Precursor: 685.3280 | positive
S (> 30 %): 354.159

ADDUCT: [2M+Na]+
NEUTRAL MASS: 331.1696
FORMULA: C18H22FN3O2
INSTRUMENT: Bruker timsTOF Pro 2
COLLISION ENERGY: 60 eV
CCS: 246.4
